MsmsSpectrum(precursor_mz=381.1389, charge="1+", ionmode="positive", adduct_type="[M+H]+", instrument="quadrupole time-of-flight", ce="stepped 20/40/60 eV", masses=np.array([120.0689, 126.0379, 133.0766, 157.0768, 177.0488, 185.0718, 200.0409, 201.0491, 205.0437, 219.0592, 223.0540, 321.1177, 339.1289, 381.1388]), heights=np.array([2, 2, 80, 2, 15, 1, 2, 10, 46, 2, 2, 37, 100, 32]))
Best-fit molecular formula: C20H20N4O2S. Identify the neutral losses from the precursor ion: C2H2O (ketene) to 339.1289. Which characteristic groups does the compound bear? amide; benzene ring; thiazole. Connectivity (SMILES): CC(=O)N1CCc2cccc(NC(=O)c3csc(-c4ccc(C)n4C)n3)c21.
